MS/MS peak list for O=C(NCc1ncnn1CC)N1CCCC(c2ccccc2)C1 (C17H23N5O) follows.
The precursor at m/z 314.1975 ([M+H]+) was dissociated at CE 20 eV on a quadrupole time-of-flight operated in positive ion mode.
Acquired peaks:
Abundant (30-100%) | 153.0780 [C6H9N4O+] / 162.1285 [C11H16N+]
Less abundant (5-30%) | 110.0717 [C5H8N3+] / 188.1076 [C12H14NO+] / 314.1973 [C17H24N5O+]
Collision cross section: 175.2
